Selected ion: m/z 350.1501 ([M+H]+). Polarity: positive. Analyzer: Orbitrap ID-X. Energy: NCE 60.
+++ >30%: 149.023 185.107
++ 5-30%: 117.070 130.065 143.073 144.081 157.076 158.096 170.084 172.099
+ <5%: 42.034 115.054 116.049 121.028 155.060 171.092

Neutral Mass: 349.1426
Candidate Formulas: C13H24F4NO3P (-0.5 ppm), C20H19N3O3 (+0.5 ppm), C8H19F4N9S (+2.3 ppm), C12H23N5O5S (+2.4 ppm), C16H23F3NO2P (+2.8 ppm); 31 CHNOPSFCl formulas within 5 ppm
Formula: C20H19N3O3
Smiles: Cn1nccc1-c1ccc(CCNC(=O)c2ccc3c(c2)OCO3)cc1
Name: N-{2-[4-(1-methyl-1H-pyrazol-5-yl)phenyl]ethyl}-2H-1,3-benzodioxole-5-carboxamide
